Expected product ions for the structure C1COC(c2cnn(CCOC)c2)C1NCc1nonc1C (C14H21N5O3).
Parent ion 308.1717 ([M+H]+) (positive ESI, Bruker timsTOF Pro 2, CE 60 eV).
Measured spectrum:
      Mass          I        ion
   69.0447        111    C3H5N2+
   80.0503        100     C5H6N+
   81.0447        668    C4H5N2+
   85.0525        109
   93.0340        353
   94.0648        116
   95.0605        406    C5H7N2+
   97.0393        173   C4H5N2O+
  107.0603        390    C6H7N2+
  109.0765        107    C6H9N2+
  119.0606        225    C7H7N2+
  121.0755        176    C7H9N2+
  133.0760        155    C8H9N2+
  134.0736        112    C7H8N3+
  139.0866        999  C7H11N2O+
  153.0547        142
Collision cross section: 166.7
